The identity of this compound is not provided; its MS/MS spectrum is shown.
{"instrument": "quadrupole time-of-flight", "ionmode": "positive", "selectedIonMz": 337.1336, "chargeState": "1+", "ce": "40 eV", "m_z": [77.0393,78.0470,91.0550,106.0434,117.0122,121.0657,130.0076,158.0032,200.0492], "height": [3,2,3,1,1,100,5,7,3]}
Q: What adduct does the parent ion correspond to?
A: [M+H]+
Q: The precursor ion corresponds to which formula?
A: C15H21N4O3S+
Q: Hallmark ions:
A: 121.0657 = methoxybenzyl; 91.0550 = benzyl/tropylium; 77.0393 = phenyl
Q: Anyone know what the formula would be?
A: C15H20N4O3S
Q: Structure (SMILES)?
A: CCCn1c(SCC(=O)NCc2ccc(OC)cc2)n[nH]c1=O
